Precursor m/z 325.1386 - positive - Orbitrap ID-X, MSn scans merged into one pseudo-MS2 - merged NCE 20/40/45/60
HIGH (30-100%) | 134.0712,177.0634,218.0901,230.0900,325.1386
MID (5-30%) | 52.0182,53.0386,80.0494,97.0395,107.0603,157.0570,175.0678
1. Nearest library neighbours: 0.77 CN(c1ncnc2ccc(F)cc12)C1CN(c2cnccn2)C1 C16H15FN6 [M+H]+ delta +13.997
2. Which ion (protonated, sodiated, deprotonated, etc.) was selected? [M+H]+
3. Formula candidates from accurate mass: C14H15F3N6 (+0.9 ppm), C11H17ClN10 (-4.0 ppm), C13H20ClF3N4 (-4.7 ppm); 21 CHNOPSFCl formulas within 5 ppm
4. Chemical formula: C14H15F3N6
5. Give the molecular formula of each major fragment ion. 230.0900 C10H11F3N3+; 218.0901 C9H11F3N3+; 157.0570 C7H7F2N2+; 134.0712 C7H8N3+; 107.0603 C6H7N2+
6. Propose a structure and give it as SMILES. Cc1nc(N(C)C2CN(c3cnccn3)C2)cc(C(F)(F)F)n1
